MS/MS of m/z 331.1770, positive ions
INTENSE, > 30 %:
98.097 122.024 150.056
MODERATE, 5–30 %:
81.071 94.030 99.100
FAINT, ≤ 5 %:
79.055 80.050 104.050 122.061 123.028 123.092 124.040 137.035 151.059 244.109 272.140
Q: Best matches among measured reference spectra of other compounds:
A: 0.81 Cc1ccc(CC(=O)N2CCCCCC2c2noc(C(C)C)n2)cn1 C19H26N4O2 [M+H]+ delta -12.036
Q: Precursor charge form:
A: [M+H]+
Q: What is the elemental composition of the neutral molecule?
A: C17H22N4O3
Q: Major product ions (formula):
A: 98.097 C6H12N+; 94.030 C5H4NO+; 81.071 C6H9+
Q: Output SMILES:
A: CCOc1ncccc1-c1nc(C2(NC(C)=O)CCCCC2)no1
Q: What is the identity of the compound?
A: N-{1-[5-(2-ethoxypyridin-3-yl)-1,2,4-oxadiazol-3-yl]cyclohexyl}acetamide
Q: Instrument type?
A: Bruker timsTOF Pro 2
Q: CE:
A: 40 eV
Q: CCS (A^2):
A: 176.5
